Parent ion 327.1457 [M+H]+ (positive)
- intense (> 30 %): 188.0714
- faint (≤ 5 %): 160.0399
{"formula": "C17H18N4O3", "precursor_ion": "C17H19N4O3+", "fragments": "188.0714 C11H10NO2+", "smiles": "CCOc1ccc2cc(C(=O)NCc3nnc(C4CC4)o3)[nH]c2c1", "name": "N-[(5-cyclopropyl-1,3,4-oxadiazol-2-yl)methyl]-6-ethoxy-1H-indole-2-carboxamide", "instrument": "Bruker timsTOF Pro 2", "collision_energy": "20 eV", "ccs": "186.9"}
